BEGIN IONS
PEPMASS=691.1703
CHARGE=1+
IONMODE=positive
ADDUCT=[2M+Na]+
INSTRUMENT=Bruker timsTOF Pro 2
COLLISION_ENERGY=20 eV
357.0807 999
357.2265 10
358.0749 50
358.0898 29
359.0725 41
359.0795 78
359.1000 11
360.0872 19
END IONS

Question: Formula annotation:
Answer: C15H18N4OS2
